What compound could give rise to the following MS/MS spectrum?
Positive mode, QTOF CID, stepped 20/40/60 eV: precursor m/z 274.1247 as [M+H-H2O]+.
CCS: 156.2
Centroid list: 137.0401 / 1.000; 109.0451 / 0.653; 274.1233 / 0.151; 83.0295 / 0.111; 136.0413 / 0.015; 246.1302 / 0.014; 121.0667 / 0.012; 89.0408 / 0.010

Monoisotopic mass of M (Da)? 291.1271
Composition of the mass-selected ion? C16H17FNO2+
Which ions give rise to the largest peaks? 137.0401 C8H6FO+, 109.0451 C7H6F+
Which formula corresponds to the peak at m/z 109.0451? C7H6F+
Which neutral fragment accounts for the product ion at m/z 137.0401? C8H11NO
List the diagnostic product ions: 109.0451 = fluorobenzyl
Molecular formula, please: C16H18FNO3
Ring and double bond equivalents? 8
Does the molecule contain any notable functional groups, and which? carboxylic acid, amide, benzene ring, piperidine, aryl fluoride
Structure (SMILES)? Cc1cc(F)ccc1C(=O)N1CCC2(CC1)CC2C(=O)O
